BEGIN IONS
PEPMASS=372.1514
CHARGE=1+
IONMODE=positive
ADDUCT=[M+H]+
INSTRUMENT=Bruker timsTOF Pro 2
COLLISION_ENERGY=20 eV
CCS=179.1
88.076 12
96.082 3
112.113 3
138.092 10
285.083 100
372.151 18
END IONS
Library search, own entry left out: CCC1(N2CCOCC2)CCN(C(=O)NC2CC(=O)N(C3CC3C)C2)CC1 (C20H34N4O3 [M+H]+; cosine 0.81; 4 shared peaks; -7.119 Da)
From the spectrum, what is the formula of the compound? C17H26ClN3O2S
Connectivity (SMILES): CCC1(N2CCOCC2)CCN(C(=O)Nc2c(C)csc2Cl)CC1
